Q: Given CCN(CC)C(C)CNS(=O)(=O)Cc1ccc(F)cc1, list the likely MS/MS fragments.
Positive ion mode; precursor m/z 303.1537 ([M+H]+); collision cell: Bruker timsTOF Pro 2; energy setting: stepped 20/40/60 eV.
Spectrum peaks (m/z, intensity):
+++ >30%:
109.0457 [C7H6F+] 303.1543 [C14H24FN2O2S+]
++ 5-30%:
83.0305 100.1133 [C6H14N+] 114.1287 [C7H16N+]
+ <5%:
166.1034
Collision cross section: 165.1
